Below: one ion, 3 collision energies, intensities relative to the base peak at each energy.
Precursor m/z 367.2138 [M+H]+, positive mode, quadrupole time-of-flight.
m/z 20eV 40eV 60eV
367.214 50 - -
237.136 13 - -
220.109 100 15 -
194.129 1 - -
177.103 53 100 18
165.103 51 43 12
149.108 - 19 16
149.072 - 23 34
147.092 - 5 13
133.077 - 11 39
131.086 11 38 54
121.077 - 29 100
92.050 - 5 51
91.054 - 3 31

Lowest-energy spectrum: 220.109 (C11H14N3O2+) on top. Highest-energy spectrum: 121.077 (C7H9N2+) on top.
FRAGMENTS	237.136 C11H17N4O2+, 220.109 C11H14N3O2+, 177.103 C10H13N2O+, 165.103 C9H13N2O+, 149.108 C9H13N2+, 149.072 C8H9N2O+, 147.092 C9H11N2+, 133.077 C8H9N2+
FORMULA	C21H26N4O2
SMILES	c12ccccc1CCCC2NC(=O)NCc1cccnc1N1CCOCC1
NAME	3-{[2-(morpholin-4-yl)pyridin-3-yl]methyl}-1-(1,2,3,4-tetrahydronaphthalen-1-yl)urea
